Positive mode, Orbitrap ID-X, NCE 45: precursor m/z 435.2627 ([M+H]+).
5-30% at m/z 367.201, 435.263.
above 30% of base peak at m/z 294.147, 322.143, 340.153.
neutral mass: 434.2543
candidate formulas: C21H35N6O2P (-1.1 ppm), C23H30N8O (+2.7 ppm), C15H31F5N8O (+3.1 ppm); 36 CHNOPSFCl formulas within 5 ppm
formula: C23H30N8O
class: Organoheterocyclic compounds > Diazinanes > Piperazines
name: Ribociclib
smiles: CN(C)C(=O)c1cc2cnc(Nc3ccc(N4CCNCC4)cn3)nc2n1C1CCCC1
